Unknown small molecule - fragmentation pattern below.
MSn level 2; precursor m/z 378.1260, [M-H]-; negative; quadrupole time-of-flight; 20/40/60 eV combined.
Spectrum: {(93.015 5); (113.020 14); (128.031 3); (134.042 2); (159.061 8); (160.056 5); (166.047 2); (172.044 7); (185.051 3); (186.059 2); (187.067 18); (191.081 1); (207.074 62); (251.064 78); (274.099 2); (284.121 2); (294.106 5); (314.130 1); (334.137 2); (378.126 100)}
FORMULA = C18H19F2N3O4
SMILES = Cc1nn(-c2ccc(F)cc2F)c(C)c1C(=O)N1CCOC(CC(=O)O)C1
